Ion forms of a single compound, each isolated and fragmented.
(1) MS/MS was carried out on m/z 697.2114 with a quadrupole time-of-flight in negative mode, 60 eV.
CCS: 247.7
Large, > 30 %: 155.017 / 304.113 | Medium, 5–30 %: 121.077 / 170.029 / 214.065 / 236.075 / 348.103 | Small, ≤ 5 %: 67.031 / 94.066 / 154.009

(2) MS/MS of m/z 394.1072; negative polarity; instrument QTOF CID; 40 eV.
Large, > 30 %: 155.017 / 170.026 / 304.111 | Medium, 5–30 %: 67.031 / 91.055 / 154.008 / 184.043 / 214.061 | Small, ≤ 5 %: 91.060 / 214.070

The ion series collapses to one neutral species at 349.1093 from 697.2114 as [2M-H]-; 349.1090 from 394.1072 as [M+HCOO]-.
formula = C16H19N3O4S
fragments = from the [M+HCOO]- precursor, 304.111 C15H18N3O2S-, 184.043 C8H10NO2S-, 155.017 C7H7O2S-, 91.055 C7H7-, 67.031 C3H3N2-
smiles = Cc1ccccc1S(=O)(=O)N1CCCC(n2cc(C(=O)O)cn2)C1
